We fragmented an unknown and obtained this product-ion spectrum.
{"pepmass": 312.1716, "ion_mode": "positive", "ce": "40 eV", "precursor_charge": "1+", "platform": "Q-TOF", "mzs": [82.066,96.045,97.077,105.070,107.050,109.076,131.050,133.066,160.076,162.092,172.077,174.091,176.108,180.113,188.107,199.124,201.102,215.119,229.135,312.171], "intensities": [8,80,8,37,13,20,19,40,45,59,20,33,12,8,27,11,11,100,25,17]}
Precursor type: [M+H-H2O]+. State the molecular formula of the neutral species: C18H23N3O3. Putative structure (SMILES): Cc1cc(CN2CCN(C(=O)CCc3ccccc3O)CC2)on1.
